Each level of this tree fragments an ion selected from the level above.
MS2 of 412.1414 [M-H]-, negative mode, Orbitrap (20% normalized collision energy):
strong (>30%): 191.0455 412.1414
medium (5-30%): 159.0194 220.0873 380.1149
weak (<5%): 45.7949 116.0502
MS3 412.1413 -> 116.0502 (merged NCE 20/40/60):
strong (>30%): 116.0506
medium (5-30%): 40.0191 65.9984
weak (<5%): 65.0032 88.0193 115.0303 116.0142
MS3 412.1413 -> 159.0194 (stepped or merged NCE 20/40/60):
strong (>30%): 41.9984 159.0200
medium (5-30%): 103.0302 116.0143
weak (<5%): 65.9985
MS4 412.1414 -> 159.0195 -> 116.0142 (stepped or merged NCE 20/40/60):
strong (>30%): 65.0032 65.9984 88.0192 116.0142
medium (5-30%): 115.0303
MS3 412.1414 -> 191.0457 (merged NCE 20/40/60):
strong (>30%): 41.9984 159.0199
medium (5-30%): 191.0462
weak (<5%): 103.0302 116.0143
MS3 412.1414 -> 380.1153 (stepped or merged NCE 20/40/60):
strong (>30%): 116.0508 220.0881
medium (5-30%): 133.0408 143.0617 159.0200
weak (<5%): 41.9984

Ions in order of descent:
C23H18N5O3- -(C15H12N4O3)-> C8H6N-
C23H18N5O3- -(C15H15N3O)-> C8H3N2O2- -(CHNO)-> C7H2NO-
C23H18N5O3- -(C14H11N3)-> C9H7N2O3-
C23H18N5O3- -(CH4O)-> C22H14N5O2-
{"formula": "C23H19N5O3", "smiles": "c1cc(NC(=O)OC)ccc1NC(=O)c1cn(-c2ccccc2)nc1-c1cccnc1"}
